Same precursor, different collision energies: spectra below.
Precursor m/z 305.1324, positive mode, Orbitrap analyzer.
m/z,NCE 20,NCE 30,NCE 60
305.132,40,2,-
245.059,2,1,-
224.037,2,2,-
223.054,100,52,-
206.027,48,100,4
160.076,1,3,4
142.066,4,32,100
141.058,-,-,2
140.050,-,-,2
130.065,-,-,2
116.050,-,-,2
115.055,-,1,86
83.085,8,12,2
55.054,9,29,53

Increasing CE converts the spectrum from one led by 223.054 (C10H11N2O2S+) to one led by 142.066 (C10H8N+).
Adduct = [M+H]+
Fragments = 223.054 C10H11N2O2S+, 206.027 C10H8NO2S+, 142.066 C10H8N+, 83.085 C6H11+, 55.054 C4H7+
Formula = C16H20N2O2S
Smiles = Cc1ccc2cccc(S(=O)(=O)NC(C)C3CCC3)c2n1
